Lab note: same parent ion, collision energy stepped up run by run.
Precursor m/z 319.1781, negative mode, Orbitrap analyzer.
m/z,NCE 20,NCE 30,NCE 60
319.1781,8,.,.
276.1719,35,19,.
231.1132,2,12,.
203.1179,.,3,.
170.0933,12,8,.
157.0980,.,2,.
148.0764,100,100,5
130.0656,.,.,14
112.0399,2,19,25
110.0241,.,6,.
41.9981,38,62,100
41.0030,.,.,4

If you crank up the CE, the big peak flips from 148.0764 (C9H10NO-) to 41.9981 (CNO-).
ADDUCT	[M-H]-
FORMULA	C16H24N4O3
SMILES	c1ccc(C(C)(NCC(=O)NC(C)C(=O)N(C)C)C(N)=O)cc1
